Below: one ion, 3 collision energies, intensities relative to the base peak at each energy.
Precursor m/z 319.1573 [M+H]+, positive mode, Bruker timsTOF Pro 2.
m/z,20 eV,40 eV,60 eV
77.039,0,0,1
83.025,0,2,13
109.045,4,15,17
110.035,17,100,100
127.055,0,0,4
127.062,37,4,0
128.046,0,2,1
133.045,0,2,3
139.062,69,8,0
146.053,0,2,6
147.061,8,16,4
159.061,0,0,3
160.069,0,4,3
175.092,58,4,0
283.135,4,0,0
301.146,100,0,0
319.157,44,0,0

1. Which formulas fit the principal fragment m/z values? 301.146 C16H18FN4O+; 175.092 C12H12F+; 147.061 C10H8F+; 139.062 C5H7N4O+; 127.062 C4H7N4O+; 109.045 C7H6F+
2. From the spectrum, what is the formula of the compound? C16H19FN4O2
3. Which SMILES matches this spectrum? n1cn(C)nc1C(=O)N1CCC(O)(Cc2cccc(F)c2)CC1
4. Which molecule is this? 4-[(3-fluorophenyl)methyl]-1-(1-methyl-1H-1,2,4-triazole-3-carbonyl)piperidin-4-ol
